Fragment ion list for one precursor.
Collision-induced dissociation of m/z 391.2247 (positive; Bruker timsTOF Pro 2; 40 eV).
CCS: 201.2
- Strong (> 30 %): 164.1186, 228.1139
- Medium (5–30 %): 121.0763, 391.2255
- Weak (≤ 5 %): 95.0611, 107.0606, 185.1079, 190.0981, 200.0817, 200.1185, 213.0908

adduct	[M+H]+
neutral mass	390.2168
precursor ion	C22H27N6O+
formula	C22H26N6O
groups	aniline nitrogen, urea, benzene ring, pyridine, piperazine, pyrazole
smiles	CCc1c(NC(=O)N2CCN(c3ccncc3)CC2)cnn1-c1cccc(C)c1
name	N-[5-ethyl-1-(3-methylphenyl)-1H-pyrazol-4-yl]-4-(pyridin-4-yl)piperazine-1-carboxamide
